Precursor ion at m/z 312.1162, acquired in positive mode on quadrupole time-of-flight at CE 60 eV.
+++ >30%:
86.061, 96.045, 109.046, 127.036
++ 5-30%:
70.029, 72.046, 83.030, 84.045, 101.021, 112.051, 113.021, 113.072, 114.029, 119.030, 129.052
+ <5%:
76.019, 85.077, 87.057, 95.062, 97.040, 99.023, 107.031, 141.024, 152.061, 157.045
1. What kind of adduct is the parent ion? [M+H]+
2. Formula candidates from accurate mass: C14H15F2N3O3 (+2.5 ppm), C14H18FN3O2S (-4.7 ppm), C9H16ClF2N7O (+5.2 ppm), C8H18ClN7O4 (-6.3 ppm), C9H13F4N7O (-9.2 ppm); 40 CHNOPSFCl formulas within 10 ppm
3. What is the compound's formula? C14H15F2N3O3
4. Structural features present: urea; benzene ring; aryl fluoride
5. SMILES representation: Cc1noc(C)c1NC(=O)NCCOc1ccc(F)c(F)c1
